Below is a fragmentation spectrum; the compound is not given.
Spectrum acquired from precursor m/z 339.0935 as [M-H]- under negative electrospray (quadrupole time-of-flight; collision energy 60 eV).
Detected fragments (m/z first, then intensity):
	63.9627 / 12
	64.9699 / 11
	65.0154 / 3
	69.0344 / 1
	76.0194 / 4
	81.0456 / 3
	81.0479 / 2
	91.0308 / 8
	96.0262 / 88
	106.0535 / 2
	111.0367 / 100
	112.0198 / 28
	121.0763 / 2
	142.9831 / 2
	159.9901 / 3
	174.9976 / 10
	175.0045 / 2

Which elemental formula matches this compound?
C14H17FN4O3S
Structure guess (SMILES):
O=S(=O)(NCC1CCOC1c1nccn1C)c1cncc(F)c1
